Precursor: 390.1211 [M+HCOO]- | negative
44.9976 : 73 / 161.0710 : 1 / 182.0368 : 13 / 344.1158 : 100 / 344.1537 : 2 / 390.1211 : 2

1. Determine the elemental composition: C18H20ClN3O2
2. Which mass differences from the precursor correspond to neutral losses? CH2O2 (formic acid from the adduct) to 344.1158
3. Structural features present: amide; benzene ring; aryl chloride
4. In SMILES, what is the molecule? Cn1nc2c(cc1=O)CC(NC(=O)CCc1cccc(Cl)c1)CC2
5. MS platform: Orbitrap ID-X
6. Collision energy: 15% (normalized)
